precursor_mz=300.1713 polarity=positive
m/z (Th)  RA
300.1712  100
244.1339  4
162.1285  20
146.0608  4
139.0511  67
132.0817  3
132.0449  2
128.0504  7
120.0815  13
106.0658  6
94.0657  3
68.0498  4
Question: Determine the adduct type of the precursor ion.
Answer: [M+H]+
Question: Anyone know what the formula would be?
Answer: C17H21N3O2
Question: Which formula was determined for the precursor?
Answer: C17H22N3O2+
Question: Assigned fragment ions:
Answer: 162.1285 C11H16N+, 139.0511 C6H7N2O2+, 128.0504 C9H6N+, 120.0815 C8H10N+, 106.0658 C7H8N+
Question: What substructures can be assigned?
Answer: amide, benzene ring
Question: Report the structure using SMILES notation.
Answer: Cc1noc(CCC(=O)N2CCCC(C)c3ccccc32)n1
Question: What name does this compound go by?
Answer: 3-(3-methyl-1,2,4-oxadiazol-5-yl)-1-(5-methyl-2,3,4,5-tetrahydro-1H-1-benzazepin-1-yl)propan-1-one
Question: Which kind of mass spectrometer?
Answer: Bruker timsTOF Pro 2
Question: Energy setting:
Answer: stepped 20/40/60 eV
Question: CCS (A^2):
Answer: 170.8
